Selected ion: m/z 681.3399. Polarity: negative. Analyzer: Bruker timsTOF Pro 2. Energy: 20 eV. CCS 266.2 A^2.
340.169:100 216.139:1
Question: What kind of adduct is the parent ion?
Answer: [2M-H]-
Question: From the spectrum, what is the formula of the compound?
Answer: C19H23N3O3
Question: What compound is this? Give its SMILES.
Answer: O=C(O)Cn1ccc(NC(=O)CC2CCC(c3ccccc3)CC2)n1
